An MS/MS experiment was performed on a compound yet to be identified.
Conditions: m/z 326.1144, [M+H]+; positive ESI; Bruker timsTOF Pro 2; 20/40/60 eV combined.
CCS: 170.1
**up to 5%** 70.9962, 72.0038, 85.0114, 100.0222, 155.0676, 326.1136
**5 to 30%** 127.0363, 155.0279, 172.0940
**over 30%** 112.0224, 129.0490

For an [M+H]+ ion, the uncharged species has mass 326.1144 - 1.0073 = 325.1071 Da.
Accurate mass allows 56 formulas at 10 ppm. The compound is C15H17F2N3OS (+3.3 ppm, 8 rings plus double bonds).
Diagnostic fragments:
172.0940 C9H12F2N+, loss of C6H6N2OS
155.0279 C6H7N2OS+, loss of C9H11F2N
127.0363 C7H5F2+, loss of C8H13N3OS
Correct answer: Cc1csc(CNC(=O)NC(C)Cc2c(F)cccc2F)n1 with formula C15H17F2N3OS
